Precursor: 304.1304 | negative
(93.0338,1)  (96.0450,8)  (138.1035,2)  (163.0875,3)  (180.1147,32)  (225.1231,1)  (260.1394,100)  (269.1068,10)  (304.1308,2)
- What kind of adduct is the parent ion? [M-H]-
- Best-fit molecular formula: C15H19N3O4
- Which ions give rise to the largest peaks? 260.1394 C14H18N3O2-; 180.1147 C9H14N3O-; 96.0450 C5H6NO-
- Predicted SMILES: O=C(CCc1c(C)nn(C)c1C)NCc1ccc(C(=O)O)o1
- Instrument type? Bruker timsTOF Pro 2
- CE: 20/40/60 eV combined
- CCS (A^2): 190.4
